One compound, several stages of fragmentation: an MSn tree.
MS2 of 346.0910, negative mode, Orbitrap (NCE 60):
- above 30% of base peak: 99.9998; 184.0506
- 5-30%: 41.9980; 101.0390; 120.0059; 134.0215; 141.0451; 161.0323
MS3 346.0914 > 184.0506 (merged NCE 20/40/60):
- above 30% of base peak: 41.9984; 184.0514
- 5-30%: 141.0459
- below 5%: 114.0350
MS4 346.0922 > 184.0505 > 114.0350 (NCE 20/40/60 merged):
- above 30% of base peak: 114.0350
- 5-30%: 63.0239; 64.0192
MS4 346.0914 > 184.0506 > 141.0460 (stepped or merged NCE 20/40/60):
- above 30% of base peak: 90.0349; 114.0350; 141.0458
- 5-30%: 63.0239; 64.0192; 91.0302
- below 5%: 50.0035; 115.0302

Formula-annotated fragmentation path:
C16H11F3N5O- -(C6H5F3N2)-> C10H6N3O- -(CHNO)-> C9H5N2-
Which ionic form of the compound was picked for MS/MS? [M-H]-. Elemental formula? C16H12F3N5O. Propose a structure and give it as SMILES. Cc1nc(C(=O)Nc2cccc(-c3ccn[nH]3)c2)cc(C(F)(F)F)n1.
